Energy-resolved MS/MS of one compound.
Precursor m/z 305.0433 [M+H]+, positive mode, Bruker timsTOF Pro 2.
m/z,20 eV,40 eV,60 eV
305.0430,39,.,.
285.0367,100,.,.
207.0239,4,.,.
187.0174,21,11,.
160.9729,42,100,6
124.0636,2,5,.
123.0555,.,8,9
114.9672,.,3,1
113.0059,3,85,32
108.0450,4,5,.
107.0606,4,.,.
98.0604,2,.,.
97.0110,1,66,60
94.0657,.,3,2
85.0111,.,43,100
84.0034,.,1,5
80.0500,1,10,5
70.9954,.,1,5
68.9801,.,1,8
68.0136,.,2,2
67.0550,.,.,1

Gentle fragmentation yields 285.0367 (C11H13N2O3S2+) as the main ion, while stronger fragmentation makes 85.0111 (C4H5S+) the main ion.
What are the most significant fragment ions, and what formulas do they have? 285.0367 C11H13N2O3S2+; 187.0174 C6H7N2O3S+; 160.9729 C5H5O2S2+; 97.0110 C5H5S+; 85.0111 C4H5S+; 80.0500 C5H6N+
Give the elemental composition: C11H13FN2O3S2
Which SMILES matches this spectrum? Cc1ccsc1S(=O)(=O)Nc1cc(C(C)(C)F)on1
